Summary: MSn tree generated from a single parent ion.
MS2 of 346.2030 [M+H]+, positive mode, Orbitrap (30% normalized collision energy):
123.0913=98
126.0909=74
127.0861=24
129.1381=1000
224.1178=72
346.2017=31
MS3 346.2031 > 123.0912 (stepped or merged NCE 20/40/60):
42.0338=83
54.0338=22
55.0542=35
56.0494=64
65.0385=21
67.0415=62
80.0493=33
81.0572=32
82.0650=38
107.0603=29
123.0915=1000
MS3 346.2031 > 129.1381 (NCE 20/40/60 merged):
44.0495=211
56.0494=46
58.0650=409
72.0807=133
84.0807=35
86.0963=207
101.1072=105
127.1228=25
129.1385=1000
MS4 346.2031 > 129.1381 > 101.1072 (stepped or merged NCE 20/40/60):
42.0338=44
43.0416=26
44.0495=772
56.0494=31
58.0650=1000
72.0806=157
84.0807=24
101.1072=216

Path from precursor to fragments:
C18H25FN5O+ -(C11H14FN3O)-> C7H11N2+
C18H25FN5O+ -(C11H8FN3O)-> C7H17N2+ -(C2H4)-> C5H13N2+
Question: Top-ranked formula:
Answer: C18H24FN5O
Question: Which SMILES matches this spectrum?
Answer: N1(C(=O)Nc2cnn(-c3ccccc3F)c2C)CCCN(CC)CC1
